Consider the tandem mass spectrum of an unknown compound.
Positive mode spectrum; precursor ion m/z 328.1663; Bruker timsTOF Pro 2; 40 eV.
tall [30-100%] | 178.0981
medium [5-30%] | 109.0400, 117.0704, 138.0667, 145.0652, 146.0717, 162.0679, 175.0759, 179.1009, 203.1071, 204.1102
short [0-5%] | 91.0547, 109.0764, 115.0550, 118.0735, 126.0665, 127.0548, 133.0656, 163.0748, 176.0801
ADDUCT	[M+H]+
FORMULA	C18H21N3O3
SMILES	COc1ccnc(N2CCCC2c2ccc3c(c2)OCCCO3)n1
NAME	2-[2-(3,4-dihydro-2H-1,5-benzodioxepin-7-yl)pyrrolidin-1-yl]-4-methoxypyrimidine
